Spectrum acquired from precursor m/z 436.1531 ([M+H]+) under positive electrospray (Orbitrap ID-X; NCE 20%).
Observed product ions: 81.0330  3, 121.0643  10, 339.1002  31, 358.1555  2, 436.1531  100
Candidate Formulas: C23H22ClN5O2 (-0.9 ppm), C19H31FNO3PS2 (-2.0 ppm), C20H22FN3O7 (+3.8 ppm); 94 CHNOPSFCl formulas within 5 ppm
Formula: C23H22ClN5O2
Name: 1-[2-(2-CHLOROPHENYL)PYRAZOLO[1,5-A]PYRAZIN-4-YL]-N-[(FURAN-2-YL)METHYL]PIPERIDINE-3-CARBOXAMIDE
Smiles: O=C(NCc1ccco1)C1CCCN(c2nccn3nc(-c4ccccc4Cl)cc23)C1
